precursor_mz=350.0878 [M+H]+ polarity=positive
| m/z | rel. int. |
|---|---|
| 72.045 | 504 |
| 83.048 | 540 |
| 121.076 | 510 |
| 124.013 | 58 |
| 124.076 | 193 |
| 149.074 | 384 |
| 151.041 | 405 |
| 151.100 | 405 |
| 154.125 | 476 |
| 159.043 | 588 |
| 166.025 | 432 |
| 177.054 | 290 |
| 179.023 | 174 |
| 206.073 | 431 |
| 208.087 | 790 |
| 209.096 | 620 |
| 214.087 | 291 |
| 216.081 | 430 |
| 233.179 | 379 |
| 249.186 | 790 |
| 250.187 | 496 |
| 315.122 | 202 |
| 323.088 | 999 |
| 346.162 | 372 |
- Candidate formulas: C14H17F2NO5S (+2.8 ppm), C10H8F5N9 (-5.0 ppm), C8H18Cl2FN7O3 (-7.7 ppm); 97 CHNOPSFCl formulas within 10 ppm
- Formula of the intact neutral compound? C14H17F2NO5S
- Major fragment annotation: 124.076 C7H10NO+; 83.048 C5H7O+; 72.045 C3H6NO+
- Compound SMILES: O=C(O)C(CNS(=O)(=O)c1ccc(F)c(F)c1)C1CCOCC1
- Instrument: Bruker timsTOF Pro 2
- Energy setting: 20/40/60 eV combined
- Collision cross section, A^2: 182.8
